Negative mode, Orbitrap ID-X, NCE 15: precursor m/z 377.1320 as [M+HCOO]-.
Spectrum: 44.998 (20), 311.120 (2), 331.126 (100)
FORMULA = C18H18F2N2O2
FRAGMENTS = 331.126 C18H17F2N2O2-
NEUTRAL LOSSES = CH2O2 (formic acid from the adduct) to 331.126
RDBE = 10
SMILES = O=C(NCCc1cccc(F)c1F)c1cc(=O)[nH]c2c1CCCC2
